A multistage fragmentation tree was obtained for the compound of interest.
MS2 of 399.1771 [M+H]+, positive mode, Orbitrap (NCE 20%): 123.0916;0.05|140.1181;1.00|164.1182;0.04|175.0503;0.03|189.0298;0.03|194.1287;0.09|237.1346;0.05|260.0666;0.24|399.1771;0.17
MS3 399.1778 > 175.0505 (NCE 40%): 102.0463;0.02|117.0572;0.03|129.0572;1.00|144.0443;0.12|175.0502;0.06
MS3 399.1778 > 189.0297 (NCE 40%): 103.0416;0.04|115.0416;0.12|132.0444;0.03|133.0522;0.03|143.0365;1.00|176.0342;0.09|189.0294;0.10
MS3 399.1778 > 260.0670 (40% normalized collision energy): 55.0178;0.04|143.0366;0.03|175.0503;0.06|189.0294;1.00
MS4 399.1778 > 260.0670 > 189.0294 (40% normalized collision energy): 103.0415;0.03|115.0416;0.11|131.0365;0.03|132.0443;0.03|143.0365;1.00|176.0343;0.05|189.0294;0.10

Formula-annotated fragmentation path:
C19H23N6O4+ -(C10H16N4O2)-> C9H7N2O2+
C19H23N6O4+ -(C10H18N4O)-> C9H5N2O3+
C19H23N6O4+ -(C7H13N3)-> C12H10N3O4+ -(C3H5NO)-> C9H5N2O3+
formula	C19H22N6O4
smiles	Cc1[nH]ncc1CCCNC(=O)CCNC(=O)c1cc2cccc([N+](=O)[O-])c2[nH]1
